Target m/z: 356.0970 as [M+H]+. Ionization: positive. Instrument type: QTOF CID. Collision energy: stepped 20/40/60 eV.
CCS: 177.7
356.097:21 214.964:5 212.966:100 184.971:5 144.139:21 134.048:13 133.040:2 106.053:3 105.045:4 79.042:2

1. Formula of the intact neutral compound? C15H22BrN3O2
2. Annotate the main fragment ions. 212.966 C7H6BrN2O+, 144.139 C8H18NO+, 134.048 C7H6N2O+
3. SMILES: Cc1ncc(Br)cc1NC(=O)N1CCCC(CCO)CC1
